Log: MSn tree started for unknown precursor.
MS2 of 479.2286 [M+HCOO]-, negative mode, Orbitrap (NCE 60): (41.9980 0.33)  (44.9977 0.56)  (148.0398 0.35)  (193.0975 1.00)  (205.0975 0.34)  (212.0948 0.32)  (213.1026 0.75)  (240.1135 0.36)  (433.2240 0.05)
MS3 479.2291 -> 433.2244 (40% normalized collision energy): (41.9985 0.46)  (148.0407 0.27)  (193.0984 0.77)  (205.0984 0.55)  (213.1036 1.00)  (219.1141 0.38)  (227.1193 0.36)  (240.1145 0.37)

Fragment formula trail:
C26H31N4O5- -(CH2O2)-> C25H29N4O3-
Q: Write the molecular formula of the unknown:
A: C25H30N4O3
Q: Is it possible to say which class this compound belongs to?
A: Carboxylic acids and derivatives
Q: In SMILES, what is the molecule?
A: COc1cccc(CNC(=O)CN2CCC3(CC2)N=C(c2ccc(C)c(C)c2)C(=O)N3)c1
